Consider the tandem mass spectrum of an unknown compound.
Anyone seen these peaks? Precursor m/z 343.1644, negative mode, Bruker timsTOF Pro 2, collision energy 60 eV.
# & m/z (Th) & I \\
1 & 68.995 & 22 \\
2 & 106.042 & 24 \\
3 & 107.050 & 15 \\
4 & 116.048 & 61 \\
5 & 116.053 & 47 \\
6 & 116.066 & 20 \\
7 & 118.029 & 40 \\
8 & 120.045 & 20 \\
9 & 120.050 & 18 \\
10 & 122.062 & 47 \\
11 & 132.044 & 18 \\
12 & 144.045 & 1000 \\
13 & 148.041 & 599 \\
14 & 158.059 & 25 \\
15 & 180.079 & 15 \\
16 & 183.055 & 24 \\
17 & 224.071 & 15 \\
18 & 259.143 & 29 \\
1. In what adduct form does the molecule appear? [M-H]-
2. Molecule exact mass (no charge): 344.1712
3. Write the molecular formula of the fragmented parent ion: C17H22F3N2O2-
4. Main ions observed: 148.041 C8H6NO2-, 144.045 C9H6NO-, 118.029 C7H4NO-
5. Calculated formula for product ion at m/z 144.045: C9H6NO-
6. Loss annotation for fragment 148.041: C9H16F3N
7. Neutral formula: C17H23F3N2O2
8. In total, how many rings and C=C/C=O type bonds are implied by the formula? 6
9. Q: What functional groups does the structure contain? amide, tertiary amine, benzene ring, piperidine, trifluoromethyl
10. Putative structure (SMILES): N1(C)CCC(C(=O)Nc2ccc(C)cc2OCC(F)(F)F)CC1C
